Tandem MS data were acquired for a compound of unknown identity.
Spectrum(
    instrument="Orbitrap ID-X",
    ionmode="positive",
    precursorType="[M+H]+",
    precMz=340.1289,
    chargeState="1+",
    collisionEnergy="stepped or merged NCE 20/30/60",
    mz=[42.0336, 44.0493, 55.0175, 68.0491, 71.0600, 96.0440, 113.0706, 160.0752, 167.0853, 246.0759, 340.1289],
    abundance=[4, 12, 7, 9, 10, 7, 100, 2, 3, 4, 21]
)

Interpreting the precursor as [M+H]+ gives M = 340.1289 - 1.0073, i.e. 339.1216 Da.
Within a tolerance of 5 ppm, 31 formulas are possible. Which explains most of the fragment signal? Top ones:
C18H17N3O4 -0.8 ppm, 100%
C11H17N9O2S -2.9 ppm, 100%
C11H14FN9O3 +3.7 ppm, 100%
C15H18FN3O5 -4.2 ppm, 100%
Fragment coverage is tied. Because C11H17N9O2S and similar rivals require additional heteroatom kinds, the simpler C18H17N3O4 is chosen (-0.8 ppm; RDBE 12).
Major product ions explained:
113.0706 C5H9N2O+, loss of C13H9NO3
96.0440 C5H6NO+, loss of C13H12N2O3
71.0600 C3H7N2+, loss of C15H11NO4
68.0491 C4H6N+, loss of C14H12N2O4
Fragments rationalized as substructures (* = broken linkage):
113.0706 *Nc1onc(C)c1C
96.0440 *c1onc(C)c1C
Structure: O=C(Nc1onc(C)c1C)c1c(O)c2cccc3c2n(c1=O)CCC3 (C18H17N3O4).
